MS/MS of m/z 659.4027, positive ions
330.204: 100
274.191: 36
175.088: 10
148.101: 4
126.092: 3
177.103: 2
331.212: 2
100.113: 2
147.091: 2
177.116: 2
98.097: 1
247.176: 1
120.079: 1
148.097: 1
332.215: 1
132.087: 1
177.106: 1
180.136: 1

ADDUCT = [2M+H]+
FORMULA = C16H23N7O
PRECURSOR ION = C32H47N14O2+
FRAGMENTS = 330.204 C16H24N7O+, 148.101 C9H12N2+, 126.092 C7H12NO+
GROUPS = amide, piperidine
SMILES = N1(C(=O)C2CCCN(c3ccc4nnnn4n3)C2)CCCCCC1
NAME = 1-(1-{[1,2,3,4]tetrazolo[1,5-b]pyridazin-6-yl}piperidine-3-carbonyl)azepane
INSTRUMENT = Bruker timsTOF Pro 2
COLLISION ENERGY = 40 eV
CCS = 259.8
